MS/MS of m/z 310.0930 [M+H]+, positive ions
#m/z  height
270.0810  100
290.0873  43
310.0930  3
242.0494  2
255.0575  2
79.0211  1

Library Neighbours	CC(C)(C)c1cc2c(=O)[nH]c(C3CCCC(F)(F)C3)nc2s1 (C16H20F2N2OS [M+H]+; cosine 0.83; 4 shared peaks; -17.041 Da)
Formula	C13H13F2N5S
Precursor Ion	C13H14F2N5S+
Smiles	CCc1cc2c(Nc3cnn(C)c3C(F)F)ncnc2s1
Instrument	Orbitrap ID-X
Collision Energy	NCE 30
